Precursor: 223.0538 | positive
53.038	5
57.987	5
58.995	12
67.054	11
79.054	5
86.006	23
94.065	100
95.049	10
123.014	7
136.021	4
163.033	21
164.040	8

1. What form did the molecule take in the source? [M+H]+
2. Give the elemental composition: C10H10N2O2S
3. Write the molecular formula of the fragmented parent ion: C10H11N2O2S+
4. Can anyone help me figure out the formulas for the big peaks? 164.040 C8H8N2S+; 163.033 C8H7N2S+; 94.065 C6H8N+; 86.006 C3H4NS+; 79.054 C6H7+
5. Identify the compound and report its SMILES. Cc1cc(C(=O)O)c(C)n1-c1nccs1
6. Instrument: Orbitrap ID-X
7. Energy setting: 60% (normalized)
